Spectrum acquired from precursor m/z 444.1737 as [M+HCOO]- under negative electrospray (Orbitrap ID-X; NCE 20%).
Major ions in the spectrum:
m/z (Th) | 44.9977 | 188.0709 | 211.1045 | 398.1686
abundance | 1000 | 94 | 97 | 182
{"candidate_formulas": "C15H31FN3O4PS (-0.5 ppm), C22H23F2N3O2 (-0.8 ppm), C17H29N5O2S2 (-1.9 ppm), C25H22FN3O (+2.0 ppm), C11H25F4N5O6 (+3.5 ppm); 49 CHNOPSFCl formulas within 5 ppm", "formula": "C22H23F2N3O2", "fragments": "398.1686 C22H22F2N3O2-; 211.1045 C11H13F2N2-; 188.0709 C11H10NO2-", "rdbe": "12", "smiles": "CN1CC(C(=O)N2CCCN(c3ccc(F)c(F)c3)CC2)c2ccccc2C1=O"}
